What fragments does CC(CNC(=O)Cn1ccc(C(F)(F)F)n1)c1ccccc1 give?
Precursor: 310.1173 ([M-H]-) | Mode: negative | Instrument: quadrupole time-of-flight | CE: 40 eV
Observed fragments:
# Ion m/z	rel. int.	Annotation
135.0184	0.203	C4H2F3N2-
129.0273	1.000	C5H3F2N2-
109.0219	0.129
89.0154	0.094
82.0106	0.081
68.9968	0.052	CF3-
CCS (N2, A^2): 173.3
